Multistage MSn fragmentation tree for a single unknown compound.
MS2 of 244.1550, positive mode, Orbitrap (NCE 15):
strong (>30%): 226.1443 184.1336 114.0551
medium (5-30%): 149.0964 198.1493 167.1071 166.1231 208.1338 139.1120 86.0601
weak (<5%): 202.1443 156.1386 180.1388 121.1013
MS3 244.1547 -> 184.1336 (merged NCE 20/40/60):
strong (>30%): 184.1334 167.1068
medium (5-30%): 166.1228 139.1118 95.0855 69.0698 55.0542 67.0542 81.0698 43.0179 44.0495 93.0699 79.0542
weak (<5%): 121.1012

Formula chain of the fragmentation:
C12H22NO4+ -(C2H4O2)-> C10H18NO2+
1. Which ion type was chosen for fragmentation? [M+H]+
2. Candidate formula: C12H21NO4
3. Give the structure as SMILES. CC(=O)NC(C)C(=O)CCCCC(C)C(=O)O
4. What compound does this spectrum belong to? 8-acetamido-2-methyl-7-oxononanoic acid
